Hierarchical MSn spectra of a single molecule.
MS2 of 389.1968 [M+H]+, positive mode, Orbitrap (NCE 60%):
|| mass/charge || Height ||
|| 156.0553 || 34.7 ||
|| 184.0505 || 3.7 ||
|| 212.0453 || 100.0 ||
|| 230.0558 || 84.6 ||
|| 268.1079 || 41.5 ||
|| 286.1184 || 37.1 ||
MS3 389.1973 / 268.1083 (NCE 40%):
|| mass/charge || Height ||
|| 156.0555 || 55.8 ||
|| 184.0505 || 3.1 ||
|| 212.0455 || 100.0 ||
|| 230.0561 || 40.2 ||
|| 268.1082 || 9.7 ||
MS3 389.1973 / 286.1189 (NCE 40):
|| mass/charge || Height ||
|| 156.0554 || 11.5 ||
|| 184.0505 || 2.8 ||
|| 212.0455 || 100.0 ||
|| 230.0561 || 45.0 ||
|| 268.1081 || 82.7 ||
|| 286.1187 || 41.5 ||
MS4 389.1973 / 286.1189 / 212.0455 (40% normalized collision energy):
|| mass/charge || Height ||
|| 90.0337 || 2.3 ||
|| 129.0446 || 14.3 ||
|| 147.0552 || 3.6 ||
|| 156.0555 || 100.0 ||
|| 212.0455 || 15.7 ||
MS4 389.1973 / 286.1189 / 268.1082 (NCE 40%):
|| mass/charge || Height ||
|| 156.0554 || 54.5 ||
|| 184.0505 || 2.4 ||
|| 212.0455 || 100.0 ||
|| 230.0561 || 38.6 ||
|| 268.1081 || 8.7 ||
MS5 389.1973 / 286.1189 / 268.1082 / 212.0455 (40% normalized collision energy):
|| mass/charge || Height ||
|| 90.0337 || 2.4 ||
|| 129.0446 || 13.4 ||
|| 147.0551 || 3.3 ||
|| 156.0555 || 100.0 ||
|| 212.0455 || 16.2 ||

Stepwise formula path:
C23H25N4O2+, minus C8H11N gives C15H14N3O2+
1. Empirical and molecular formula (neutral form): C23H24N4O2
2. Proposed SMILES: CCN(C(=O)c1cc2c(=O)n(CC(C)C)c3ccccc3n2n1)c1ccccc1
3. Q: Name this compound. N-ETHYL-5-(2-METHYLPROPYL)-4-OXO-N-PHENYL-4H,5H-PYRAZOLO[1,5-A]QUINOXALINE-2-CARBOXAMIDE
